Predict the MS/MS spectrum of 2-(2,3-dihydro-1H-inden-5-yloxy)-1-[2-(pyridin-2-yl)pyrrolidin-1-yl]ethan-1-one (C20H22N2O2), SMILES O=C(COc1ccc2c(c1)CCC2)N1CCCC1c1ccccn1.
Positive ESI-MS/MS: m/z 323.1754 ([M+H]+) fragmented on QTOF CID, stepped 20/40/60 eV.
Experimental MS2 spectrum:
323.1759 <1.00>[C20H23N2O2+] 189.1026 <0.76>[C11H13N2O+] 132.0811 <0.38>[C9H10N+] 147.0904 <0.32>[C9H11N2+] 93.0575 <0.31>[C6H7N+] 117.0575 <0.31>[C8H7N+] 130.0654 <0.23>[C9H8N+] 149.1076 <0.12>[C9H13N2+] 115.0544 <0.11>[C9H7+] 117.0701 <0.10>[C9H9+] 91.0544 <0.10>[C7H7+]
Collision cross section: 175.0
